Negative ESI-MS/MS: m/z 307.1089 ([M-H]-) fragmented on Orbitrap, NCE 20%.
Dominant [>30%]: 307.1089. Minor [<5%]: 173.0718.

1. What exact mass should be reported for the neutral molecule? 308.1161
2. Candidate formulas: C18H16N2O3 (+0.3 ppm), C10H18ClFN6O2 (-0.7 ppm), C16H18F2N2S (+1.0 ppm), C15H20ClF3O (+2.3 ppm), C13H16F4N2O2 (+4.5 ppm); 23 CHNOPSFCl formulas within 5 ppm
3. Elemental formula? C18H16N2O3
4. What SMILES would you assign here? CCC(=O)Nc1ccc(-c2nc3c(C)cccc3c(=O)o2)cc1
